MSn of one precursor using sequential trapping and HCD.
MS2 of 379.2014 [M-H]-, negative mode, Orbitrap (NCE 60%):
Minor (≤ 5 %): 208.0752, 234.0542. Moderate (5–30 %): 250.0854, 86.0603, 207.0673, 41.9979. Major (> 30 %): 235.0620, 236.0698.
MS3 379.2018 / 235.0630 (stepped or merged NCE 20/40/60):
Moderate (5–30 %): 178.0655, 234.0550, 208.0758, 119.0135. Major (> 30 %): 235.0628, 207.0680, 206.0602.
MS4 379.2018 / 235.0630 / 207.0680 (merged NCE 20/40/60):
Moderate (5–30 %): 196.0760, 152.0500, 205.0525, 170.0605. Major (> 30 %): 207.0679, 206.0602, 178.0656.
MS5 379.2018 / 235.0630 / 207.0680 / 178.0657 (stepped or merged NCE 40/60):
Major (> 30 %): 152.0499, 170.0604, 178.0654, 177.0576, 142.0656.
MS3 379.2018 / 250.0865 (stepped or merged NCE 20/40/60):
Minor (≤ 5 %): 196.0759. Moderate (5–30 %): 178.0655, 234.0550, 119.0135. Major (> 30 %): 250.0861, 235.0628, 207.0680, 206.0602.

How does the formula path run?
C23H27N2O3-, minus C7H15NO gives C16H12NO2-
formula: C23H28N2O3
smiles: CCOc1ccc(C(CNC(=O)C(C)C)c2c[nH]c3ccccc23)cc1OC
